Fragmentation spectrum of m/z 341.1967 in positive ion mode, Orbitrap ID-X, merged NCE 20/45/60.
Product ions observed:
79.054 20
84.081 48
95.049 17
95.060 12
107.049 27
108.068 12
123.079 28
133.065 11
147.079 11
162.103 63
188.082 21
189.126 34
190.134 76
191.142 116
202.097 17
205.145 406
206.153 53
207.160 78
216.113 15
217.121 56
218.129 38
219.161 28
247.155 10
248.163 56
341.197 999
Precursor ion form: [M+H]+
Empirical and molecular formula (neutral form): C19H24N4O2
Which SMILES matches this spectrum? Cc1cc(CNC(=O)COc2ccccc2)nc(N2CCCCC2)n1
